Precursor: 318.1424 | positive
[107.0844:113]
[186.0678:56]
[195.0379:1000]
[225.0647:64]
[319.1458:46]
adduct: [M+H-H2O]+
formula: C17H19F2N3O2
precursor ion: C17H18F2N3O+
fragments: 195.0379 C9H5F2N2O+; 186.0678 C10H8N3O+; 107.0844 C8H11+
smiles: O=C(NCC1(C2(O)CCC2)CC1)c1c(C(F)F)nc2ccccn12
instrument: Bruker timsTOF Pro 2
collision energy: 20 eV
ccs: 167.8
